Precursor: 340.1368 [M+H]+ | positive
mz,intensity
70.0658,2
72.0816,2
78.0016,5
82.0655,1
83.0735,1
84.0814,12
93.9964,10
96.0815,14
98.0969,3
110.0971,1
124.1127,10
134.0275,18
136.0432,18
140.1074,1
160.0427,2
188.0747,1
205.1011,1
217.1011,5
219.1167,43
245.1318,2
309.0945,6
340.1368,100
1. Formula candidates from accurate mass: C12H25N3O4S2 (+2.6 ppm), C10H22FN7OS2 (-4.7 ppm), C12H26ClN5S2 (-6.8 ppm), C14H21ClF3N3O (-8.8 ppm), C12H22FN3O5S (+9.2 ppm); 52 CHNOPSFCl formulas within 10 ppm
2. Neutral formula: C12H25N3O4S2
3. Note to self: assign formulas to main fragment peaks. 309.0945 C11H21N2O4S2+; 219.1167 C9H19N2O2S+; 136.0432 C4H10NO2S+; 134.0275 C4H8NO2S+; 124.1127 C8H14N+; 96.0815 C6H10N+; 93.9964 CH4NO2S+; 84.0814 C5H10N+
4. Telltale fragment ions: 84.0814 = tetrahydropyridinium (piperidine type)
5. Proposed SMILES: CNS(=O)(=O)CCCN1CCCC(N2CCCS2(=O)=O)C1
6. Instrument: Bruker timsTOF Pro 2
7. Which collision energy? 20/40/60 eV combined
8. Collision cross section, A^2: 172.7
